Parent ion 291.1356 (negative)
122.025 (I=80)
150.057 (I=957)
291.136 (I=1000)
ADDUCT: [M-H]-
NEUTRAL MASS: 292.1423
FORMULA: C15H20N2O4
GROUPS: ester; amide; pyridine
NAME: ethyl 6-{[(oxan-3-yl)methyl]carbamoyl}pyridine-3-carboxylate
SMILES: CCOC(=O)c1ccc(C(=O)NCC2CCCOC2)nc1
INSTRUMENT: Bruker timsTOF Pro 2
COLLISION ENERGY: 20 eV
CCS: 179.3
